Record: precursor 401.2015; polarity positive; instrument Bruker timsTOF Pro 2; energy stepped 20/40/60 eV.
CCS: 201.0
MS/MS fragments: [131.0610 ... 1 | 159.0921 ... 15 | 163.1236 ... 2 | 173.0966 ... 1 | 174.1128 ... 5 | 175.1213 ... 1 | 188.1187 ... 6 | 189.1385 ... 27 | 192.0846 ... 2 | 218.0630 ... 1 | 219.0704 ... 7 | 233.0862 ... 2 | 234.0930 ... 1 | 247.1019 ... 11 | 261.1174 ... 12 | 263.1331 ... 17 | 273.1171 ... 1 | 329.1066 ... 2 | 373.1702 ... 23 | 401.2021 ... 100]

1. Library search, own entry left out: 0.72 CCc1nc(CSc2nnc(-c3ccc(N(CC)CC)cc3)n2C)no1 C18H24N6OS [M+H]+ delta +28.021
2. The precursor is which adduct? [M+H]+
3. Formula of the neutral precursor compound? C21H28N4O2S
4. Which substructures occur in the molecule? lactone; aniline nitrogen; thioether; benzene ring
5. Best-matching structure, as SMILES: CCN(CC)c1ccc(-c2nnc(SCC3CC4(CCC4)C(=O)O3)n2C)cc1
